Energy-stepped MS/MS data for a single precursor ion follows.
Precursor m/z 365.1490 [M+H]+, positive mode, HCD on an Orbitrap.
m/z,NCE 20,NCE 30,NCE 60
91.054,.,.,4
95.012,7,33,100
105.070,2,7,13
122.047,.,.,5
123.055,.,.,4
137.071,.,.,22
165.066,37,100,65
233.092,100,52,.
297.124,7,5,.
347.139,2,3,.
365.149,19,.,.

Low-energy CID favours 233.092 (C12H13N2O3+), whereas high-energy CID favours 95.012 (C5H3O2+).
- Key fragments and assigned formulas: 233.092 C12H13N2O3+, 165.066 C8H9N2O2+, 137.071 C7H9N2O+, 105.070 C8H9+, 95.012 C5H3O2+
- Deduce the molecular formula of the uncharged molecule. C21H20N2O4
- Assigned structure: COc1ccc(NC(=O)CCc2ccccc2)cc1NC(=O)c1ccco1
